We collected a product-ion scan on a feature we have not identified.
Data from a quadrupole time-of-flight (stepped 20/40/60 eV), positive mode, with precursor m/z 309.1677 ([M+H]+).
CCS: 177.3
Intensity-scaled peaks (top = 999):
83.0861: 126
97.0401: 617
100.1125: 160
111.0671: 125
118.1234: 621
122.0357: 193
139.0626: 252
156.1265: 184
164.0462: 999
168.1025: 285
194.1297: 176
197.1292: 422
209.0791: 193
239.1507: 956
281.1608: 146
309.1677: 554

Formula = C13H20N6O3
Smiles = Cc1nc(Cn2cc(C(=O)NC(CO)C(C)(C)C)nn2)no1
Name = N-(1-hydroxy-3,3-dimethylbutan-2-yl)-1-[(5-methyl-1,2,4-oxadiazol-3-yl)methyl]-1H-1,2,3-triazole-4-carboxamide
